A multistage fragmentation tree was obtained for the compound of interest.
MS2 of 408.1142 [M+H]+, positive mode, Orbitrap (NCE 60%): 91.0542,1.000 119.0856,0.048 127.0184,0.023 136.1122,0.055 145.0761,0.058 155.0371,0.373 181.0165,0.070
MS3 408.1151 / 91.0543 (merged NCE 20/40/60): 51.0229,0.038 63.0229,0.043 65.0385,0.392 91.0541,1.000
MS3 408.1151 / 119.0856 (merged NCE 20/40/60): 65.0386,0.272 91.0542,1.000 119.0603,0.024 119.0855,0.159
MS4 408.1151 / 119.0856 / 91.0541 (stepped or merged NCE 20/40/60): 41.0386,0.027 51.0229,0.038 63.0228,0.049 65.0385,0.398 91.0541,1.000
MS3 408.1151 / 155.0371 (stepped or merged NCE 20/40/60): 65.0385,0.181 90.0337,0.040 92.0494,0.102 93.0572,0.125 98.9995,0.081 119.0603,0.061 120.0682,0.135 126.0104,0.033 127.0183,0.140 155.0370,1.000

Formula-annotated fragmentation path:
C19H23ClN3O3S+, minus C12H16ClN3O3S gives C7H7+
C19H23ClN3O3S+, minus C10H12ClN3O3S gives C9H11+, minus C2H4 gives C7H7+
C19H23ClN3O3S+, minus C12H15NO3S gives C7H8ClN2+
Give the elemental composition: C19H22ClN3O3S
Give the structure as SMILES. O=C(NCCCc1ccccc1)Nc1ccc(Cl)c(N2CCCS2(=O)=O)c1
